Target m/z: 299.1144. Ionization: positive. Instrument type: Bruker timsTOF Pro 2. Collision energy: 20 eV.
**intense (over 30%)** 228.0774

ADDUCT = [M+H-H2O]+
NEUTRAL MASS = 316.1172
FORMULA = C15H16N4O4
GROUPS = carboxylic acid, amide, benzene ring, pyrazole
SMILES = Cn1nccc1C(=O)Nc1ccc(C(=O)NCCC(=O)O)cc1
NAME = 3-{[4-(1-methyl-1H-pyrazole-5-amido)phenyl]formamido}propanoic acid
